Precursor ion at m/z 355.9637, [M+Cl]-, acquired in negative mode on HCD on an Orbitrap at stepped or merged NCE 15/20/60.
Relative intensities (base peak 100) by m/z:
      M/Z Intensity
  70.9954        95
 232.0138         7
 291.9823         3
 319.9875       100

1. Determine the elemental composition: C11H7ClF3N3OS
2. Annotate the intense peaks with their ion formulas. 319.9875 C11H6ClF3N3OS-
3. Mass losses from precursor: ClH (hydrogen chloride) to 319.9875
4. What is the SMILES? FC(F)(F)c1ccc(Cl)c(NC(=O)c2snnc2C)c1
